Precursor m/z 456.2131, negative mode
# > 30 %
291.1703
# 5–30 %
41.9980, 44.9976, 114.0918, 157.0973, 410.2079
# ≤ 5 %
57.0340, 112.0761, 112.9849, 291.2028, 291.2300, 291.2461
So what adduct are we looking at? [M+HCOO]-. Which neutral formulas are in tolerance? C15H33N5O6S (-0.6 ppm), C23H29N3O4 (-2.2 ppm), C16H34N3O7P (+3.6 ppm), C10H28F3N9O5 (-4.0 ppm); 39 CHNOPSFCl formulas within 5 ppm. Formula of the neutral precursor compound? C23H29N3O4. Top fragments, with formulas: 410.2079 C23H28N3O4-, 291.1703 C16H23N2O3-, 157.0973 C7H13N2O2-, 114.0918 C6H12NO-, 41.9980 CNO-. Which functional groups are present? methoxy; urea; carbamate; benzene ring. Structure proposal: C1CC(NC(=O)NCCc2ccc(OC)cc2)CC(OC(=O)Nc2ccccc2)C1. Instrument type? Orbitrap ID-X. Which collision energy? stepped or merged NCE 15/20/60.
